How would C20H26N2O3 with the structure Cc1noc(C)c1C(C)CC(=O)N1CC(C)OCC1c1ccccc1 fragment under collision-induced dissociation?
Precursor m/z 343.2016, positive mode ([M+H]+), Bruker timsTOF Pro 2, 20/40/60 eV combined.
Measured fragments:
m/z | Int. | Annotation
77.039 | 4 | C6H5+
82.065 | 59 | C5H8N+
91.054 | 5 | C7H7+
100.076 | 13 | C5H10NO+
103.054 | 11 | C8H7+
121.065 | 5 | C8H9O+
124.076 | 97 | C7H10NO+
160.112 | 5 | C11H14N+
166.087 | 12 | C9H12NO2+
178.123 | 16 | C11H16NO+
223.145 | 100 | C12H19N2O2+
343.202 | 81 | C20H27N2O3+
CCS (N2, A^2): 181.0
